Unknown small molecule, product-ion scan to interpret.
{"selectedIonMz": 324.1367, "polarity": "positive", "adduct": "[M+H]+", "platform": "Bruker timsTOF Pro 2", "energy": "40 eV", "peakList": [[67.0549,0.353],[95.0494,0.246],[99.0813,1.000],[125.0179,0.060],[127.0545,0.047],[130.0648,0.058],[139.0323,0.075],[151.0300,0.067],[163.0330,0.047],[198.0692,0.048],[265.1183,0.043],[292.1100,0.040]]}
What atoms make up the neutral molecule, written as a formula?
C17H22ClNO3
Best-matching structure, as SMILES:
COCC1(C(=O)N2CCOC(c3ccc(Cl)cc3)C2)CCC1
